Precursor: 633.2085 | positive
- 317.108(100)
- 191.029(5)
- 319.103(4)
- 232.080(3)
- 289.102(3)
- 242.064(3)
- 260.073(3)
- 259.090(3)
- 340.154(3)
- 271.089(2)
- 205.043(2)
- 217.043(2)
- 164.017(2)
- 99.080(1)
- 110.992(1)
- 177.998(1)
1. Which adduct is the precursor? [2M+H]+
2. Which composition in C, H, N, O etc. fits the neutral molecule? C15H16N4O2S
3. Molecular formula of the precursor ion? C30H33N8O4S2+
4. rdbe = 10
5. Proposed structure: CCC1(Cn2cc(-c3csc(-c4ccoc4)n3)nn2)COC1
6. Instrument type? Bruker timsTOF Pro 2
7. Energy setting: 40 eV
8. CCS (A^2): 236.6
